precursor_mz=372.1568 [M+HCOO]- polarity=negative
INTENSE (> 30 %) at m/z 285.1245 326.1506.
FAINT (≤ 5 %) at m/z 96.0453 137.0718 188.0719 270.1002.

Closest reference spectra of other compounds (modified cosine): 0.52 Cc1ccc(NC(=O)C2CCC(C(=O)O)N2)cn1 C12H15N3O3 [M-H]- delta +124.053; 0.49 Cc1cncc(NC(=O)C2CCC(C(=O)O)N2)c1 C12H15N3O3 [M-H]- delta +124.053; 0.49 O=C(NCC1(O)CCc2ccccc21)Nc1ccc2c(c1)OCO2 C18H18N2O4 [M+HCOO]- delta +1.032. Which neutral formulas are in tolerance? C18H21N3O3 (+0.9 ppm), C16H23F2N3S (+1.6 ppm), C11H18FN9O2 (+5.6 ppm); 37 CHNOPSFCl formulas within 10 ppm. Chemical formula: C18H21N3O3. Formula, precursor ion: C19H22N3O5-. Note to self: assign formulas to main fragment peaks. 326.1506 C18H20N3O3-, 285.1245 C16H17N2O3-, 96.0453 C5H6NO-. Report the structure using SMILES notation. Cc1noc(C2CC2)c1NC(=O)NCC1Cc2ccccc2CO1. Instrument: Bruker timsTOF Pro 2. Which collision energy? 20 eV. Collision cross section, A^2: 194.0.
